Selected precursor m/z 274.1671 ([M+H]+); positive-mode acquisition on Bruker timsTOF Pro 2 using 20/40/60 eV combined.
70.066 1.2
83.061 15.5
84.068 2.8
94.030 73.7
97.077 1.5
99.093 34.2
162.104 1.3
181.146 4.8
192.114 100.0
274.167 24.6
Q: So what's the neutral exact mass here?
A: 273.1590
Q: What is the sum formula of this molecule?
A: C14H19N5O
Q: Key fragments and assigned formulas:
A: 192.114 C10H14N3O+, 181.146 C9H17N4+, 99.093 C5H11N2+, 94.030 C5H4NO+, 83.061 C4H7N2+
Q: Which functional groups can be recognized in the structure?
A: amide; tertiary amine; piperazine; imidazole
Q: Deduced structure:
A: CN1CCN(C(=O)c2cc[nH]c2)CC1c1nccn1C
